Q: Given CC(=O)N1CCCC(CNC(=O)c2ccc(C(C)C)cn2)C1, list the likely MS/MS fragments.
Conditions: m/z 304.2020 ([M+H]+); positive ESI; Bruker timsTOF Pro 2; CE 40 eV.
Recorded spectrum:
m/z (Th)	abundance	ion
98.097	82	C6H12N+
120.081	100	C8H10N+
140.108	19	C8H14NO+
148.076	27	C9H10NO+
150.092	15	C9H12NO+
244.182	21	C15H22N3+
262.192	23	C15H24N3O+
